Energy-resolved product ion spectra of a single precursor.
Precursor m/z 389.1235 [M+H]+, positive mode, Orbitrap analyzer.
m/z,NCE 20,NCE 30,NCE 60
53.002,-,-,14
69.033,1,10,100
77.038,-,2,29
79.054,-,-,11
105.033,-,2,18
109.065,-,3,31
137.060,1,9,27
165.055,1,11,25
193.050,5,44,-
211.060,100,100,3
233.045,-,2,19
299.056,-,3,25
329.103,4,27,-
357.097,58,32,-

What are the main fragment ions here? 357.097 C19H17O7+, 329.103 C18H17O6+, 299.056 C16H11O6+, 211.060 C10H11O5+, 193.050 C10H9O4+, 165.055 C9H9O3+, 137.060 C8H9O2+, 109.065 C7H9O+
MolecularFormula: C20H20O8
SMILES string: CC=Cc1occ(C(=O)c2c(OC)cc(OC)cc2C(=O)OC)c(=O)c1OC
What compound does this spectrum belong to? 3-O-methylfunicone
Known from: Talaromyces pinophilus
